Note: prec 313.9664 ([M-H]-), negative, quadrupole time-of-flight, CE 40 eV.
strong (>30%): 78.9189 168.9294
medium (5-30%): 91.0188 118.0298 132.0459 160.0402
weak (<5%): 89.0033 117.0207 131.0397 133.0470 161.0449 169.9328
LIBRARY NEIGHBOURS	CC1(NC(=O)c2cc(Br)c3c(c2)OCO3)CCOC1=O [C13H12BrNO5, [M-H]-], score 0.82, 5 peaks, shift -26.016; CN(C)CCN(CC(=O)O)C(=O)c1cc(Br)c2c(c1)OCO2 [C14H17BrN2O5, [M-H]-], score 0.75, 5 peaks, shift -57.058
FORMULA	C11H10BrNO5
SMILES	CC(NC(=O)c1cc(Br)c2c(c1)OCO2)C(=O)O
